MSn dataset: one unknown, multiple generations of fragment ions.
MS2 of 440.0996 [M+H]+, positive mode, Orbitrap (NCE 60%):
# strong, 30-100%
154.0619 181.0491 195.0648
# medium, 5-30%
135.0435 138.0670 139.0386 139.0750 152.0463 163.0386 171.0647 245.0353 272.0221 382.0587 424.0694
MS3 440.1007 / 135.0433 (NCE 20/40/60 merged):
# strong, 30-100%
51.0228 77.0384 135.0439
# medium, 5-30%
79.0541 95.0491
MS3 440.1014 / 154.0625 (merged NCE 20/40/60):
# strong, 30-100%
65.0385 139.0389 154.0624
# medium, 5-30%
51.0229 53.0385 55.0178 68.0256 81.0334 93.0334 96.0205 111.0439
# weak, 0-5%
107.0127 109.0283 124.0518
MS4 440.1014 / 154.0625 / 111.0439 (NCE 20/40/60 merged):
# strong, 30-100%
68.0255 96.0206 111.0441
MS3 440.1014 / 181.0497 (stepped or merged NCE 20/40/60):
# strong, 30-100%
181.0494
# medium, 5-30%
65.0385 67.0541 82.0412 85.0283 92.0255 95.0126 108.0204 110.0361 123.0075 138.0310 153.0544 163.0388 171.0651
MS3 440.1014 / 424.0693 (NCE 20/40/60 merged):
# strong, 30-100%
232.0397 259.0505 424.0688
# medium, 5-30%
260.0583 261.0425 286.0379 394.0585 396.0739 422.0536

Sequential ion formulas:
C22H19ClN3O5+, minus C14H12ClN3O3 gives C8H7O2+
C22H19ClN3O5+, minus C13H10ClN3O gives C9H9O4+
C22H19ClN3O5+, minus CH4 gives C21H15ClN3O5+
1. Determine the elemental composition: C22H18ClN3O5
2. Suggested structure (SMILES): COc1cc(C(=O)Nc2ccc(Cl)c(-c3nc4ncccc4o3)c2)cc(OC)c1OC
3. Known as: N-(4-chloro-3-[1,3]oxazolo[4,5-b]pyridin-2-ylphenyl)-3,4,5-trimethoxybenzamide
